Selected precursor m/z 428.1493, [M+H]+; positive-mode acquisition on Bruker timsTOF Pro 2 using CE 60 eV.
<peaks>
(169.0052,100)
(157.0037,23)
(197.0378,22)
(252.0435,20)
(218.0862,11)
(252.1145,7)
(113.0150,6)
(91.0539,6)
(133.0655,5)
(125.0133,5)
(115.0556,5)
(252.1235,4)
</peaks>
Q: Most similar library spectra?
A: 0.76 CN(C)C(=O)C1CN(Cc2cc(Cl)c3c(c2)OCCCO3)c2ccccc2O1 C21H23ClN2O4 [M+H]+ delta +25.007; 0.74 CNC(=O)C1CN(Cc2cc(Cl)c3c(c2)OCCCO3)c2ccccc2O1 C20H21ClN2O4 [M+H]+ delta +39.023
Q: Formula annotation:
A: C21H22ClN5O3
Q: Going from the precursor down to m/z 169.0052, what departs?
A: C13H17N5O
Q: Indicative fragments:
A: 91.0539 = benzyl/tropylium
Q: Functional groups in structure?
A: amide; benzene ring; aryl chloride
Q: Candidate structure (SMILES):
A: Cc1nnnn1C(Cc1ccccc1)C(=O)NCc1cc(Cl)c2c(c1)OCCCO2
